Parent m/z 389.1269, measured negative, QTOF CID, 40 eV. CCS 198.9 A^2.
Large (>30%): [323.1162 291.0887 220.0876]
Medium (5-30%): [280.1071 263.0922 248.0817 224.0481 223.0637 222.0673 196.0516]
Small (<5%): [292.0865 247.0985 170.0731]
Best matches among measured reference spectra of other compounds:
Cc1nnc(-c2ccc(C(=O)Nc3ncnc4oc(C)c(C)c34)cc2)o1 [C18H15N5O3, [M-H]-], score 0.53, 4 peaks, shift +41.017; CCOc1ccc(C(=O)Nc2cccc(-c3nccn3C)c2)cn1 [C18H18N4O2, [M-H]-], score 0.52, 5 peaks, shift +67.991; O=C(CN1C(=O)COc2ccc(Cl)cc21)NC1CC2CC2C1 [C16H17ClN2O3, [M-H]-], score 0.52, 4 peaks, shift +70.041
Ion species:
[M+HCOO]-
Which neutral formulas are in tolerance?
C11H25ClN4O4S (+0.6 ppm), C17H17FN4O3 (+0.7 ppm), C9H22ClFN8OS (-6.6 ppm); 73 CHNOPSFCl formulas within 10 ppm
Formula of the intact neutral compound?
C17H17FN4O3
Putative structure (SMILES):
COC1CC(C(N)=O)N(C(=O)c2ccc(-c3cncnc3)cc2F)C1
